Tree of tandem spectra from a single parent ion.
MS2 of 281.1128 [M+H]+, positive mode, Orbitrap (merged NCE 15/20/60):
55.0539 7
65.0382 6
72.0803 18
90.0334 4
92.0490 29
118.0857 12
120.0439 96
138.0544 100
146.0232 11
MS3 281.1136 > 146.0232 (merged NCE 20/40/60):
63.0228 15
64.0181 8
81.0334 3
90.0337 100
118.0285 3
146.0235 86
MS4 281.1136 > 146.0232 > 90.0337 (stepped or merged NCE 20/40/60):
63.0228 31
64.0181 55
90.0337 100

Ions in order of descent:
C13H17N2O5+ -(C5H13NO3)-> C8H4NO2+ -(C2O2)-> C6H4N+
Q: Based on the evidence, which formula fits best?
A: C13H16N2O5
Q: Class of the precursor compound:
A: Organic acids and derivatives > Carboxylic acids and derivatives > Amino acids, peptides, and analogues
Q: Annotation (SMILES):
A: CC(C)C(NC(=O)Nc1ccccc1C(=O)O)C(=O)O
